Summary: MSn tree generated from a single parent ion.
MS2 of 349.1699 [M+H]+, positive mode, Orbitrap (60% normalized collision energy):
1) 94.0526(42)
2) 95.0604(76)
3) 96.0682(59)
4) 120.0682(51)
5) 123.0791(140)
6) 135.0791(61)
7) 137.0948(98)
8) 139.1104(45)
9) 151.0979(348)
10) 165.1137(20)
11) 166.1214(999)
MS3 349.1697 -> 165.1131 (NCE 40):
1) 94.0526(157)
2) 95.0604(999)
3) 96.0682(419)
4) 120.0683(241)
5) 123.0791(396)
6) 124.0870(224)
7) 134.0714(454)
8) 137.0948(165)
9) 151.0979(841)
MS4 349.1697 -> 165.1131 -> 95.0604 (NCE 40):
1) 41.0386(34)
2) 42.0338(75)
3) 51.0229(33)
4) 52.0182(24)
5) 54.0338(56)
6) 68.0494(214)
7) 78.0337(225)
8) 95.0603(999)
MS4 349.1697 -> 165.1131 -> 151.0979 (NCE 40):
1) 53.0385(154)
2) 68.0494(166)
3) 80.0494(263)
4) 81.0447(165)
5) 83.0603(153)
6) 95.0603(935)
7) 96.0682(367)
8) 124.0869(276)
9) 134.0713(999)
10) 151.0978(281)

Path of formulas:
C17H25N4O2S+ -(C9H12O2S)-> C8H13N4+ -(CH2)-> C7H11N4+
formula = C17H24N4O2S
smiles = Cc1cc(C)c(S(=O)(=O)Nc2c(C)nc(N(C)C)nc2C)cc1C
